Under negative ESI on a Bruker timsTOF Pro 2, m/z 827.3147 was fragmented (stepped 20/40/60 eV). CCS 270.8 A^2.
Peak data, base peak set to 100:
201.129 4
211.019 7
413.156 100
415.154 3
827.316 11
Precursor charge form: [2M-H]-
Exact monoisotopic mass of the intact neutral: 414.1613
Based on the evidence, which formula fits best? C22H26N2O4S
Label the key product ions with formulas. 201.129 C14H17O-
SMILES: CC(C)c1ccc2c(c1)C1(CCO2)CC1C(=O)NCc1cccc(S(N)(=O)=O)c1
